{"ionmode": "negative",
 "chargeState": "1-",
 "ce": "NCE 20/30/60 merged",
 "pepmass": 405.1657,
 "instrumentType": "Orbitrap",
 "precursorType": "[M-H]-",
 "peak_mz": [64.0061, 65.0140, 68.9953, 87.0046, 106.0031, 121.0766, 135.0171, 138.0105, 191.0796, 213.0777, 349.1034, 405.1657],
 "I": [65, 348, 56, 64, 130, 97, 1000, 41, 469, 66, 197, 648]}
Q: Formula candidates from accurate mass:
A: C19H21F3N6O (+0.2 ppm), C14H31ClN2O9 (+2.9 ppm), C12H28ClFN6O6 (-3.2 ppm); 69 CHNOPSFCl formulas within 5 ppm
Q: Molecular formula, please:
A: C19H21F3N6O
Q: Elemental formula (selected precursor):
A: C19H20F3N6O-
Q: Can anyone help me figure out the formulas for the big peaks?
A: 191.0796 C8H10F3N2-; 135.0171 C4H2F3N2-; 121.0766 C7H9N2-
Q: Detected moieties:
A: amide; pyridine; pyrazole; trifluoromethyl
Q: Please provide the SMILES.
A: Cc1cc(C)n(-c2ccc(NC(=O)c3cnn(C(C)(C)C)c3C(F)(F)F)cn2)n1
